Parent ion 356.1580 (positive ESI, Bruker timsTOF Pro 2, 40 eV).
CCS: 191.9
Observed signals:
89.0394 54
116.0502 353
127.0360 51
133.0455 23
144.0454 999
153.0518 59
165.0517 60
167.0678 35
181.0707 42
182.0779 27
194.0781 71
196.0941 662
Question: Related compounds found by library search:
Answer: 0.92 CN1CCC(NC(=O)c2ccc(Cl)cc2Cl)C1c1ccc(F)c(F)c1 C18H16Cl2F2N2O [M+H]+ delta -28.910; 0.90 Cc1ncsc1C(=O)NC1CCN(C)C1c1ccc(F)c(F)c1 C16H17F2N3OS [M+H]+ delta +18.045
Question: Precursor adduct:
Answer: [M+H]+
Question: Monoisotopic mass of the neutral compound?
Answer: 355.1496
Question: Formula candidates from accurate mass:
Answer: C8H22F4N7O2P (-0.4 ppm), C20H19F2N3O (+3.1 ppm), C16H26N3O2PS (+6.7 ppm); 57 CHNOPSFCl formulas within 10 ppm
Question: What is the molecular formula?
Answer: C20H19F2N3O
Question: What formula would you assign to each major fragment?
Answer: 196.0941 C11H12F2N+; 194.0781 C11H10F2N+; 181.0707 C10H9F2N+; 167.0678 C10H9F2+; 165.0517 C10H7F2+; 153.0518 C9H7F2+; 144.0454 C9H6NO+; 127.0360 C7H5F2+
Question: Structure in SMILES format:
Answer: C1(NC(=O)c2ccc(C#N)cc2C)CCN(C)C1c1ccc(F)c(F)c1
